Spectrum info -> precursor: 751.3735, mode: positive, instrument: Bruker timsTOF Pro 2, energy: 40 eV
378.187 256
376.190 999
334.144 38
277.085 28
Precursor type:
[2M+H]+
Mass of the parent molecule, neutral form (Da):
375.1826
Formula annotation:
C19H26ClN5O
Enter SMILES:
n1cnn(C(C)C)c1CNc1ccc(C(=O)N2CCCCC2C)c(Cl)c1
Known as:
3-chloro-4-(2-methylpiperidine-1-carbonyl)-N-{[1-(propan-2-yl)-1H-1,2,4-triazol-5-yl]methyl}aniline
